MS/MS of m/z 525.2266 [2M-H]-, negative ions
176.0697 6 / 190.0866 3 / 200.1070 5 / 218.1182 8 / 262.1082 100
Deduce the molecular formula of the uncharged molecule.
C14H17NO4
Name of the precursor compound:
3-{2-[(oxolan-2-yl)formamido]ethyl}benzoic acid
Structure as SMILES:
c1cc(CCNC(=O)C2CCCO2)cc(C(=O)O)c1
Instrument:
Bruker timsTOF Pro 2
Collision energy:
40 eV
